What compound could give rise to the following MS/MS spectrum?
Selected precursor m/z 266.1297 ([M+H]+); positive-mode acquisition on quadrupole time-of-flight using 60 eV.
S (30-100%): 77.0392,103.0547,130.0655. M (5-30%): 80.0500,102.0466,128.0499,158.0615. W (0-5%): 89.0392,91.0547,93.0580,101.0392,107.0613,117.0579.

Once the [M+H]+ adduct is accounted for, M = 266.1297 - 1.0073 = 265.1224 Da.
Filtering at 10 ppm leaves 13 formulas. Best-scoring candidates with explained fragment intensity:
C13H16FN3O2 -0.9 ppm, 100%
C14H20NO2P -2.8 ppm, 100%
C16H15N3O +3.4 ppm, 100%
Candidate C16H15N3O preferred (+3.4 ppm, RDBE 11); candidates such as C13H16FN3O2 achieve the same coverage only with more heteroatom kinds.
Fragment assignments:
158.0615 C10H8NO+, loss of C6H8N2
130.0655 C9H8N+, loss of C7H8N2O
128.0499 C9H6N+, loss of C7H10N2O
80.0500 C5H6N+, loss of C11H10N2O
77.0392 C6H5+, loss of C10H11N3O; phenyl
Identification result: 1-methyl-N-[(pyridin-4-yl)methyl]-1H-indole-5-carboxamide (C16H15N3O) with SMILES N(Cc1ccncc1)C(=O)c1ccc2c(ccn2C)c1.
